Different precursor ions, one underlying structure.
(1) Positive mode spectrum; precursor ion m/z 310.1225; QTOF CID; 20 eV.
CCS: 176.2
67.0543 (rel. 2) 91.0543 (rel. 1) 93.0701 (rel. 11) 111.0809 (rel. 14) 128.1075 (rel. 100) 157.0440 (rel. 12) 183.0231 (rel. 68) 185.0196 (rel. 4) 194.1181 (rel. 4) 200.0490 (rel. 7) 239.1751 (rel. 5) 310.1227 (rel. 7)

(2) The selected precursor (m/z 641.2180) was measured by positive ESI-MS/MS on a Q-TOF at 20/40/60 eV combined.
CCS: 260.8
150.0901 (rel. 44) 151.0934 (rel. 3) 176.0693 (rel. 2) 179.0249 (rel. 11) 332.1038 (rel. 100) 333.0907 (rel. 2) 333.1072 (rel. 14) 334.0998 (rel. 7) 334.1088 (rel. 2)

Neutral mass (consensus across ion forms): 309.1152 from 310.1225 as [M+H]+; 309.1144 from 641.2180 as [2M+Na]+
Q: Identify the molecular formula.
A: C14H19N3O3S
Q: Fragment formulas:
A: from the [M+H]+ precursor, 183.0231 C7H7N2O2S+, 157.0440 C6H9N2OS+, 128.1075 C7H14NO+, 111.0809 C7H11O+, 93.0701 C7H9+
Q: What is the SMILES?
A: O=C(Nc1nc2c(s1)COCC2)NC1CC(CO)C2CC12
